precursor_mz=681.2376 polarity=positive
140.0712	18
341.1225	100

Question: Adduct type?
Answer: [2M+H]+
Question: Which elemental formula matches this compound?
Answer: C15H15F3N4O2
Question: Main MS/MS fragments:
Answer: 341.1225 C15H16F3N4O2+
Question: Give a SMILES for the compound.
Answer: CN1CCC(C(=O)Nc2cc(C(F)(F)F)c3cn[nH]c3c2)CC1=O
Question: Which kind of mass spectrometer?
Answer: Bruker timsTOF Pro 2
Question: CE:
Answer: 40 eV
Question: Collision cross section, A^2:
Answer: 233.6
